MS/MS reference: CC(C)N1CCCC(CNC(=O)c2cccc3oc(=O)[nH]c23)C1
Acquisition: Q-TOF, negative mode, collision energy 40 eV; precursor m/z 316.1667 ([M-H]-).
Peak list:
strong (>30%): 90.034 134.025 190.038 316.167
medium (5-30%): 133.017 203.046 217.062 245.094 272.104
weak (<5%): 231.077 274.119 300.134
